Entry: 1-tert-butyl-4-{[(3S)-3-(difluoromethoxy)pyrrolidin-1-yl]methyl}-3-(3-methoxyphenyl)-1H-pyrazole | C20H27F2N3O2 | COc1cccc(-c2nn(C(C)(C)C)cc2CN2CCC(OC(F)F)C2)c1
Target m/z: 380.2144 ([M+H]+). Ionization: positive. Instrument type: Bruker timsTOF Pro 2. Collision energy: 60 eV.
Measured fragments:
strong (>30%): 145.055 160.077 172.064 187.087 [C11H11N2O+]
medium (5-30%): 117.058 [C5H8FNO+] 130.066 [C6H9FNO+] 144.068 [C9H8N2+] 170.061
